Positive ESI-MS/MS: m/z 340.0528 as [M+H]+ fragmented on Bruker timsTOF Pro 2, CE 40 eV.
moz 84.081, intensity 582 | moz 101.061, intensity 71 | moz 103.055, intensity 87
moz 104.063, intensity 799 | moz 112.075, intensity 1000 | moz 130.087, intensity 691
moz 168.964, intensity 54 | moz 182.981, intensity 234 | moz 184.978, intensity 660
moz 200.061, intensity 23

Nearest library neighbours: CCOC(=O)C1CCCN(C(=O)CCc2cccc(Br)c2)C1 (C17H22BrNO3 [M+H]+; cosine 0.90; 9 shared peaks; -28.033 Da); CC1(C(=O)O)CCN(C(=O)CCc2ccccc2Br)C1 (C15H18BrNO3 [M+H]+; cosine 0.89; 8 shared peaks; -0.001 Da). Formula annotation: C15H18BrNO3. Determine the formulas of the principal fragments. 182.981 C8H8Br+, 130.087 C6H12NO2+, 112.075 C6H10NO+, 104.063 C8H8+, 84.081 C5H10N+. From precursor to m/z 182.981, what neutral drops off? C7H11NO3. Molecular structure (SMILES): O=C(O)C1CCCN(C(=O)CCc2ccccc2Br)C1. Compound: 1-[3-(2-bromophenyl)propanoyl]piperidine-3-carboxylic acid.
